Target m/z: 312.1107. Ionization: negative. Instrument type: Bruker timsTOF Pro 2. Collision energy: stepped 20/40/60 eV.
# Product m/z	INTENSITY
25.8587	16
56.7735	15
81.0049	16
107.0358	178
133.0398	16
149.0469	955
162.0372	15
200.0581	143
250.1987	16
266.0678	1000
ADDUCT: [M-H]-
NEUTRAL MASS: 313.1175
CANDIDATE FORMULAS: C15H15N5O3 (+1.6 ppm), C13H17F2N5S (+2.2 ppm), C10H16ClN9O (+4.3 ppm); 35 CHNOPSFCl formulas within 10 ppm
FORMULA: C15H15N5O3
NAME: ethyl N-[3-({5-methyl-[1,2,4]triazolo[1,5-a]pyrimidin-7-yl}oxy)phenyl]carbamate
SMILES: CCOC(=O)Nc1cccc(Oc2cc(C)nc3ncnn23)c1
